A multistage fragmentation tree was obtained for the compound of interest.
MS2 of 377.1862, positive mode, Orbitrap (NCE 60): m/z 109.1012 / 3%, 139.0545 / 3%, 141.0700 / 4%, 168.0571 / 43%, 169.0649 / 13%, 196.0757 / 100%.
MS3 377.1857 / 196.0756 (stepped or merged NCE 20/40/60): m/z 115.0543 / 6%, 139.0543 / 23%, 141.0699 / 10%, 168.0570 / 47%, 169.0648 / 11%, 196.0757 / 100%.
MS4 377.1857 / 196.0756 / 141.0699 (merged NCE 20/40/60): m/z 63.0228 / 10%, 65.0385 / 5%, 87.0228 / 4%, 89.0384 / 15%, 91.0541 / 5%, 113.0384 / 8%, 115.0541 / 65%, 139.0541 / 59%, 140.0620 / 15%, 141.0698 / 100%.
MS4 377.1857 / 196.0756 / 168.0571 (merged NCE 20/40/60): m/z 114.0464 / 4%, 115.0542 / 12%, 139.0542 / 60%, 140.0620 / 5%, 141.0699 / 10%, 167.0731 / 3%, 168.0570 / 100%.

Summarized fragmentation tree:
C23H25N2O3+, minus C10H15NO2 gives C13H10NO+, minus C2HNO gives C11H9+
C23H25N2O3+, minus C10H15NO2 gives C13H10NO+, minus CH2N gives C12H8O+
- Adduct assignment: [M+H]+
- Neutral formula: C23H24N2O3
- Structure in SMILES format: CC12CCC(C(=O)N(CNc3ccc4c(c3)oc3ccccc34)C1=O)C2(C)C
